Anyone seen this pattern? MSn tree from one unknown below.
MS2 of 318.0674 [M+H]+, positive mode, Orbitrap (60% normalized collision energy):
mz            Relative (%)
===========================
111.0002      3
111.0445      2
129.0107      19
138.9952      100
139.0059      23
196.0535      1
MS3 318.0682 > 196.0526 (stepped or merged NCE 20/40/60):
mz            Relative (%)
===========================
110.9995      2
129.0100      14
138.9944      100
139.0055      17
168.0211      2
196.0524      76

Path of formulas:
C12H17ClN3O3S+ -(C2H6N2O2S)-> C10H11ClNO+
formula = C12H16ClN3O3S
smiles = NS(=O)(=O)N1CCCN(C(=O)c2ccc(Cl)cc2)CC1
